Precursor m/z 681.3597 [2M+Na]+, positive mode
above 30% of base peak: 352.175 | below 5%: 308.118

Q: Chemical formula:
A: C17H23N5O2
Q: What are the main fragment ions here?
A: 352.175 C17H23N5NaO2+
Q: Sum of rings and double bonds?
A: 9
Q: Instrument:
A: Bruker timsTOF Pro 2
Q: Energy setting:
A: 40 eV
Q: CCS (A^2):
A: 249.7
